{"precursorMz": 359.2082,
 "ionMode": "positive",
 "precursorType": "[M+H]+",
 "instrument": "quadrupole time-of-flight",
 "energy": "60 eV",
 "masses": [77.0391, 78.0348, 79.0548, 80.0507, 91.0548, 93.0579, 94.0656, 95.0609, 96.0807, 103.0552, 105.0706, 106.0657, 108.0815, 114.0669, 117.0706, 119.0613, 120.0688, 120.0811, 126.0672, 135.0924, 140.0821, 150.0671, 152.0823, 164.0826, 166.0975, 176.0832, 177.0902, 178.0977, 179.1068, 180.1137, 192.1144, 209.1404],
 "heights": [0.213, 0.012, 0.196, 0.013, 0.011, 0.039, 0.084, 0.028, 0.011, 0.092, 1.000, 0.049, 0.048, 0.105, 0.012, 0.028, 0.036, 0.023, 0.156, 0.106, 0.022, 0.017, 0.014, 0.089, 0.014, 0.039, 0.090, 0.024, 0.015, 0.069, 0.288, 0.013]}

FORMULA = C19H26N4O3
SMILES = Cc1ccccc1CC(=O)NCC1CC(c2nn(C)c(=O)n2C)CC1O
